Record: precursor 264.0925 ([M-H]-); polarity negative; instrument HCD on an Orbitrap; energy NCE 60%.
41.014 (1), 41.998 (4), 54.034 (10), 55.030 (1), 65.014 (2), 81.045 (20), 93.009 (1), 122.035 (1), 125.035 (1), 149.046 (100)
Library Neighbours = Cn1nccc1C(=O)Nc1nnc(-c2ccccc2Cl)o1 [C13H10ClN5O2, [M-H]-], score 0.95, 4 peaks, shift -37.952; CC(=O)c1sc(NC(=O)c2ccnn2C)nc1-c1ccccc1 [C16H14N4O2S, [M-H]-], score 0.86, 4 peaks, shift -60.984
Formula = C11H15N5OS
Smiles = CC(C)Cc1nnc(NC(=O)c2ccnn2C)s1
